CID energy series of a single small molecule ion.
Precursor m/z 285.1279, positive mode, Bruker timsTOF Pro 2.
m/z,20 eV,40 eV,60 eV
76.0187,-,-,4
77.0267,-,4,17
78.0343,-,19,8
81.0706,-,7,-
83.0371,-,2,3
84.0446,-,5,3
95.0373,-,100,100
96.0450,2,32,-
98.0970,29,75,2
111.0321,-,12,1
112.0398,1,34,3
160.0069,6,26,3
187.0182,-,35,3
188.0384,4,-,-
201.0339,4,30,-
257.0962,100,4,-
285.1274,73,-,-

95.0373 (C5H5NO+) becomes the base peak at high energy, while 257.0962 (C11H17N2O3S+) holds that role at low energy.
adduct	[M+H]+
formula	C13H20N2O3S
name	6-ethoxy-N-ethyl-N-(2-methylprop-2-en-1-yl)pyridine-3-sulfonamide
smiles	C=C(C)CN(CC)S(=O)(=O)c1ccc(OCC)nc1
